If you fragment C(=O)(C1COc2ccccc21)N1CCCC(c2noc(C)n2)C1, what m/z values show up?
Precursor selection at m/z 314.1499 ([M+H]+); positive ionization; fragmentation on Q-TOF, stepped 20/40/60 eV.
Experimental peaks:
INTENSE, >30%	91.0550 [C7H7+], 119.0499 [C8H7O+], 126.1033 [C6H12N3+], 168.1138 [C8H14N3O+], 314.1509 [C17H20N3O3+]
MODERATE, 5-30%	109.0765 [C6H9N2+], 272.1400 [C15H18N3O2+]
FAINT, <5%	139.0875 [C7H11N2O+], 254.1295 [C15H16N3O+]
CCS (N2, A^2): 167.2
